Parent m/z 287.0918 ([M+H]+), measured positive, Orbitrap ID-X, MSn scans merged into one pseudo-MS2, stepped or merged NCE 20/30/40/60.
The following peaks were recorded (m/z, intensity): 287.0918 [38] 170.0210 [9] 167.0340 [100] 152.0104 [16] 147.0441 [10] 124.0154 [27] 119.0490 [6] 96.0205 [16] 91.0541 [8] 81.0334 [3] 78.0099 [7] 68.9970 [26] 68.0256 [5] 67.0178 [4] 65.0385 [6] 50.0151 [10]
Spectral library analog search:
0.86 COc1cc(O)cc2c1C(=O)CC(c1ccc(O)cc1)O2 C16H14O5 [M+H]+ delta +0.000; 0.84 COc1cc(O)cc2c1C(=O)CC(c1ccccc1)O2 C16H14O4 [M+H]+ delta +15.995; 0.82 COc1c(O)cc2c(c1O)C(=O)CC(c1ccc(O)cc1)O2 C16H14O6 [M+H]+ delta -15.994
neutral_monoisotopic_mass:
286.0841
What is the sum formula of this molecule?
C16H14O5
Any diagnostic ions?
147.0441 = coumaroyl acylium; 91.0541 = benzyl/tropylium
Class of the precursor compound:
Phenylpropanoids and polyketides / Linear 1,3-diarylpropanoids
Biosynthesis-based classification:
Shikimates and Phenylpropanoids; Flavonoids
Structure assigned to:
Helichrysetin
Best-matching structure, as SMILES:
COc1cc(O)cc(O)c1C(=O)C=Cc1ccc(O)cc1
Which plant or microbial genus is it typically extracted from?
Alpinia
